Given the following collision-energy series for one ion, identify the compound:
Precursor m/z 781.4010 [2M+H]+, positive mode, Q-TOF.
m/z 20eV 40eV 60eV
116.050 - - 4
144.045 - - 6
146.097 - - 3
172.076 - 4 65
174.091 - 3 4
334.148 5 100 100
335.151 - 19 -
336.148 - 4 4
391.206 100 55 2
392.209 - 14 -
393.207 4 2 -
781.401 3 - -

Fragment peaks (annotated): 334.148 C18H24NO3S+, 172.076 C11H10NO+
Elemental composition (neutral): C21H30N2O3S
Structure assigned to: N-cyclopropyl-4-[(N-cyclopropylcyclohexylmethanesulfonamido)methyl]benzamide
In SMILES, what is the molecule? O=C(NC1CC1)c1ccc(CN(C2CC2)S(=O)(=O)CC2CCCCC2)cc1
